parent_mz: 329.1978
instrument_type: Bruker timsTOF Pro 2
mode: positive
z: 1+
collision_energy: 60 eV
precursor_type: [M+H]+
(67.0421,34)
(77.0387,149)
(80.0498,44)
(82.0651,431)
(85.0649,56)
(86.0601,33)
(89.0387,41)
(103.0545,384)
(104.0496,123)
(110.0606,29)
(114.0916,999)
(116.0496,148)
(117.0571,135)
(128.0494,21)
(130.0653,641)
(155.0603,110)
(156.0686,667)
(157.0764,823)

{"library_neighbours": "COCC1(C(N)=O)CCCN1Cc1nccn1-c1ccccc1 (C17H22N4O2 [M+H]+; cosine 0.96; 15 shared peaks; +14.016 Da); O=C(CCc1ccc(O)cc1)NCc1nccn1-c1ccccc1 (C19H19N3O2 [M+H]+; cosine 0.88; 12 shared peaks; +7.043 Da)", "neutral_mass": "328.1899", "candidate_formulas": "C10H26ClFN8O (+0.9 ppm), C15H25FN4O3 (-1.7 ppm), C18H24N4O2 (+1.8 ppm), C14H30ClFN2O3 (-7.2 ppm); 29 CHNOPSFCl formulas within 10 ppm", "formula": "C18H24N4O2", "fragments": "157.0764 C10H9N2+; 156.0686 C10H8N2+; 114.0916 C6H12NO+", "smiles": "C1(COC)(C(=O)NC)CCCN1Cc1nccn1-c1ccccc1"}
